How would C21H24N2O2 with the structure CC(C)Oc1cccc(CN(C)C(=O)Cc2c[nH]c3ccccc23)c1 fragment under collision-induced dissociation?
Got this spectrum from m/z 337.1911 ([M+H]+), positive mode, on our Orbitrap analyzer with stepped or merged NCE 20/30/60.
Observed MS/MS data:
tall (over 30%): 107.049, 149.096, 236.107
medium (5 to 30%): 79.054, 95.049, 130.065, 180.138, 278.154, 295.144, 337.191
short (up to 5%): 138.091, 222.091, 264.102
